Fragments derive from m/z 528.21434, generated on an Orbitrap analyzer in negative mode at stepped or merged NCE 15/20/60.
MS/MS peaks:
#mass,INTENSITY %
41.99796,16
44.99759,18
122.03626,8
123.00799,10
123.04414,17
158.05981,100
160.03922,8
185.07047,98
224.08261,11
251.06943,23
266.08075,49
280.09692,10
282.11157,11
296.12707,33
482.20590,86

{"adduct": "[M+HCOO]-", "formula": "C29H29N3O4", "smiles": "COc1ccc(C2C(C(=O)NCCc3c[nH]c4ccccc34)c3ccccc3C(=O)N2C)cc1OC"}
